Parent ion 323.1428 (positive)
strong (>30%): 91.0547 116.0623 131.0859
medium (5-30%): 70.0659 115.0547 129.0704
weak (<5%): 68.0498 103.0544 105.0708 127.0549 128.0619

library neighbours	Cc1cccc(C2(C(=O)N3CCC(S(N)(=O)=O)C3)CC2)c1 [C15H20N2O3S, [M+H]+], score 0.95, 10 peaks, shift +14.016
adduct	[M+H]+
formula	C16H22N2O3S
smiles	C1CN(C(=O)Cc2ccc3c(c2)CCC3)CC1S(=O)(=O)NC
instrument	Bruker timsTOF Pro 2
collision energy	60 eV
ccs	178.0
